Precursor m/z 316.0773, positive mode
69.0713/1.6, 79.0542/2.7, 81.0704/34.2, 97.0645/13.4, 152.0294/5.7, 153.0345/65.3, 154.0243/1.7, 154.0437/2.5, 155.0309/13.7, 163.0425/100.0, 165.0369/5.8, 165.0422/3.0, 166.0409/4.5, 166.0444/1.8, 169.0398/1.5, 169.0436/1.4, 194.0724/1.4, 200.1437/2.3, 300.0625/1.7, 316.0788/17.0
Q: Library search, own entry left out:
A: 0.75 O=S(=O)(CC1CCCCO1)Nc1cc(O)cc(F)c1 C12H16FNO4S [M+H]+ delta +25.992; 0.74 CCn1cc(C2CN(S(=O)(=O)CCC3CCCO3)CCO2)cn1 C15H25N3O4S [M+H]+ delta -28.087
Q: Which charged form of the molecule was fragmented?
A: [M+H]+
Q: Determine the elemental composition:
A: C14H18ClNO3S
Q: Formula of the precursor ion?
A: C14H19ClNO3S+
Q: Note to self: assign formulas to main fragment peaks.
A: 163.0425 C6H11O3S+, 97.0645 C6H9O+, 81.0704 C6H9+
Q: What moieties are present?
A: aniline nitrogen, sulfonamide, benzene ring, aryl chloride
Q: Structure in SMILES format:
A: O=S(=O)(CCC1CCCO1)N1CCc2c(Cl)cccc21
Q: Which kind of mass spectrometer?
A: Bruker timsTOF Pro 2
Q: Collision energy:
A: 20 eV
Q: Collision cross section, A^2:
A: 164.9
